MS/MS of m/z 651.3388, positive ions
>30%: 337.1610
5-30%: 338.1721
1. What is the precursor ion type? [2M+Na]+
2. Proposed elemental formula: C17H22N4O2
3. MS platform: Bruker timsTOF Pro 2
4. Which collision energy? 60 eV
5. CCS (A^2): 255.0
